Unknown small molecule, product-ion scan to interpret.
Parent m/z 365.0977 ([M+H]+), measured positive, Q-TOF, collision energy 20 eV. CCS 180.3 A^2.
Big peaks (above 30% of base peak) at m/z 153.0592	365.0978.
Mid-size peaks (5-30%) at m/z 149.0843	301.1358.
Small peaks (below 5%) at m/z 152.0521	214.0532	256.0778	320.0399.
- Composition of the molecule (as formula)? C17H17FN2O4S
- Putative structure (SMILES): CN(C)C(=O)c1cccc(S(=O)(=O)N2CCOc3cccc(F)c32)c1
